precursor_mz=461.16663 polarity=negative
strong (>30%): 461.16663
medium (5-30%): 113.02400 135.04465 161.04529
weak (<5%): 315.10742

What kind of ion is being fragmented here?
[M-H]-
Which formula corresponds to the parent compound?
C20H30O12
Annotate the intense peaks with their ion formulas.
161.04529 C6H9O5-, 135.04465 C8H7O2-, 113.02400 C5H5O3-
Q: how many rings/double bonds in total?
6
Which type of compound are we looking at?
Organic oxygen compounds / Organooxygen compounds
Identify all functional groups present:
phenol, alcohol, glycoside, benzene ring
SMILES:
CC1OC(OC2C(O)C(CO)OC(OCCc3ccc(O)c(O)c3)C2O)C(O)C(O)C1O
Common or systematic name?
Verbasoside
Reported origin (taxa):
Rehmannia glutinosa, Barleria strigosa, Phyla dulcis and others
Instrument:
Orbitrap ID-X
Energy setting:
20% (normalized)
